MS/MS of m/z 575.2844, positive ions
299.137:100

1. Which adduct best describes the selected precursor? [2M+Na]+
2. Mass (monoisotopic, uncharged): 276.1474
3. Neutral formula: C15H20N2O3
4. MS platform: Bruker timsTOF Pro 2
5. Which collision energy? 40 eV
6. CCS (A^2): 244.4
